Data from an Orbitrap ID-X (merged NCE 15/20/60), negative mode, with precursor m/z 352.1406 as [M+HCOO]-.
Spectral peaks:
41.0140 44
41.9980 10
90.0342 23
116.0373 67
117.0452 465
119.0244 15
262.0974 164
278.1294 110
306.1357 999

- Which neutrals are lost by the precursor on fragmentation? CH2O2 (formic acid from the adduct) to 306.1357
- Formula: C17H17N5O
- Any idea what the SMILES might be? c1(C(=O)Nc2ccc(C(C)C)cc2)cccc(-n2cnnn2)c1
